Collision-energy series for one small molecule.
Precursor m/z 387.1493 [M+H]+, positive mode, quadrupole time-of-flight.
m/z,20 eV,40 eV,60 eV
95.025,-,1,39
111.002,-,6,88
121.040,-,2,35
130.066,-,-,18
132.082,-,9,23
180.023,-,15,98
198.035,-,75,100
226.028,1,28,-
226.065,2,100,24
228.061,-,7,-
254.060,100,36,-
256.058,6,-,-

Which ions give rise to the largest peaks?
226.065 C9H12N3O2S+; 226.028 C8H8N3O3S+; 180.023 C7H6N3OS+; 132.082 C9H10N+; 130.066 C9H8N+; 121.040 C6H5N2O+; 111.002 C4H3N2S+
Formula:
C19H22N4O3S
What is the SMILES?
O=C(C(C)Sc1ncc(C(=O)OCC)c(N)n1)N1CCc2ccccc2C1
Compound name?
ethyl 4-amino-2-{[1-oxo-1-(1,2,3,4-tetrahydroisoquinolin-2-yl)propan-2-yl]sulfanyl}pyrimidine-5-carboxylate
